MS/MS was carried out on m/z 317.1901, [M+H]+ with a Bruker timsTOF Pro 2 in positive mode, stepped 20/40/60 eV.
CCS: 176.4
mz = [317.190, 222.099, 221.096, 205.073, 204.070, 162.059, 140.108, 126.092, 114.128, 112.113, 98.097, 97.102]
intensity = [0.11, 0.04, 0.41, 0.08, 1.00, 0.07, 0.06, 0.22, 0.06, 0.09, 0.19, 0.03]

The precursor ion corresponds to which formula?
C15H29N2O3S+
Label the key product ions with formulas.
221.096 C8H17N2O3S+, 204.070 C8H14NO3S+, 126.092 C7H12NO+
Ion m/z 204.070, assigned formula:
C8H14NO3S+
What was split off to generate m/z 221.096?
C7H12
Best-fit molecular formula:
C15H28N2O3S
Calc. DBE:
3
List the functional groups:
amide; sulfonamide
Structure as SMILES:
CC1CCC(NS(=O)(=O)CC(=O)N2CCCCCC2)CC1
